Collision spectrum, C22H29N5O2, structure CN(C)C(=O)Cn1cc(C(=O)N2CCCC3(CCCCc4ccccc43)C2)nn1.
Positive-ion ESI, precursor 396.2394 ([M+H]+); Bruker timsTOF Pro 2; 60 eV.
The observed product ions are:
[129.071,1.000] [C10H9+]|[117.070,0.628] [C9H9+]|[128.063,0.585] [C10H8+]|[86.061,0.567] [C4H8NO+]|[131.086,0.502] [C10H11+]|[143.086,0.413] [C11H11+]|
[115.055,0.380] [C9H7+]|[141.071,0.359] [C11H9+]|[157.102,0.345] [C12H13+]|[91.055,0.321] [C7H7+]|[82.030,0.239] [C4H4NO+]|[145.102,0.238] [C11H13+]|
[155.086,0.232] [C12H11+]|[142.078,0.213] [C11H10+]|[105.071,0.154] [C8H9+]|[110.024,0.122]
Collision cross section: 195.8
